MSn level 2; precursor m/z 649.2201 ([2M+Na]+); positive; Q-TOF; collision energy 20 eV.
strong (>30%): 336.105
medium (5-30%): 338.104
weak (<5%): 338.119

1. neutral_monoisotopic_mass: 313.1148
2. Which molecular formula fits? C15H20FNO3S
